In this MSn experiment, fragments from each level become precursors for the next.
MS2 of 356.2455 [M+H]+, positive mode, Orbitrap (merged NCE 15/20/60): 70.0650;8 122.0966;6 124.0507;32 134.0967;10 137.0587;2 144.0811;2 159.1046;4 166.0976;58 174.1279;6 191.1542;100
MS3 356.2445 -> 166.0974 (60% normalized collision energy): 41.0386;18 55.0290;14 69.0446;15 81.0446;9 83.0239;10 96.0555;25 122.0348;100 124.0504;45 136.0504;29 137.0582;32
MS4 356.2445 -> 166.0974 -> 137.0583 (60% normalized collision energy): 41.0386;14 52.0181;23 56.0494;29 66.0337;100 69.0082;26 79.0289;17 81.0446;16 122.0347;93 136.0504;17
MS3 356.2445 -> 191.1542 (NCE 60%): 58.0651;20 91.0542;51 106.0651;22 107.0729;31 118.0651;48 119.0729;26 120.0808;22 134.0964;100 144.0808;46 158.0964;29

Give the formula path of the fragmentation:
C20H30N5O+ -(C12H18N2)-> C8H12N3O+ -(C2H5)-> C6H7N3O+
C20H30N5O+ -(C8H11N3O)-> C12H19N2+
- Formula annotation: C20H29N5O
- Top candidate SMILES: CCCc1cc(NC(=O)N2Cc3ccccc3N(C)CC2CC)n(C)n1
